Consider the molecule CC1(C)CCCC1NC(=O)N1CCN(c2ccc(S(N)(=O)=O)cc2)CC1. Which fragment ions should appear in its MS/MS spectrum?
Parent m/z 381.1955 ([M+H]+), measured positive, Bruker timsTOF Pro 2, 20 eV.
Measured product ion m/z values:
mass/charge	height
163.123	0.074
227.086	0.064
242.097	1.000
300.208	0.067
316.203	0.064
364.170	0.258
